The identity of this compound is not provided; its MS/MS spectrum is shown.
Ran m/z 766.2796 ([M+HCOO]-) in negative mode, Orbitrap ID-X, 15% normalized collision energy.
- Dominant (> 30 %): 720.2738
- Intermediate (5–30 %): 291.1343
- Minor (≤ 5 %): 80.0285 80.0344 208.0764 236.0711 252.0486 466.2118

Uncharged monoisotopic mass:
721.2822
Precursor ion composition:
C42H44N3O9S-
Assign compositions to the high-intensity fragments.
720.2738 C41H42N3O7S-; 291.1343 C15H19N2O4-; 252.0486 C15H10NOS-
Deduce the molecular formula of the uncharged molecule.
C41H43N3O7S
Notes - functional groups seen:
amide, alcohol, thioether, benzene ring
Annotated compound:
Tubacin
What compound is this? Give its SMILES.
O=C(CCCCCCC(=O)NO)Nc1ccc(C2OC(CSc3nc(-c4ccccc4)c(-c4ccccc4)o3)CC(c3ccc(CO)cc3)O2)cc1
